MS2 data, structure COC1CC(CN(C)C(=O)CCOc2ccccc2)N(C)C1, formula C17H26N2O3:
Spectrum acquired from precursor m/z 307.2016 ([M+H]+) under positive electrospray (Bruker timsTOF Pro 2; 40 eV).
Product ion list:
128.107	999	C7H14NO+
96.081	724	C6H10N+
94.066	170	C6H8N+
81.057	90	C5H7N+
107.050	68	C7H7O+
82.065	63	C5H8N+
79.054	53	C6H7+
68.050	41	C4H6N+
114.091	36	C6H12NO+
77.039	34	C6H5+
149.060	30	C9H9O2+
85.065	30	C5H9O+
100.076	29	C5H10NO+
70.065	28	C4H8N+
80.050	26	C5H6N+
213.160	24	C11H21N2O2+
88.076	22	C4H10NO+
84.081	21	C5H10N+
Ion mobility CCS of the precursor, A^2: 170.8
